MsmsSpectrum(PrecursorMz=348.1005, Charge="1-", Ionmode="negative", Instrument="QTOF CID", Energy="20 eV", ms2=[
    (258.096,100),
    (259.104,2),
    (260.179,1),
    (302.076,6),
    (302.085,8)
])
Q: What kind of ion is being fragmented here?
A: [M-H]-
Q: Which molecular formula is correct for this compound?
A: C14H18F3N3O2S
Q: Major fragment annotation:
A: 302.076 C12H14F2N3O2S-
Q: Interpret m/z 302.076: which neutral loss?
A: C2H3F
Q: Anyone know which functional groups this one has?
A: amide; thioether; pyridine; trifluoromethyl
Q: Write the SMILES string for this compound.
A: CC(C)(C)NC(=O)CNC(=O)CSc1ccc(C(F)(F)F)cn1
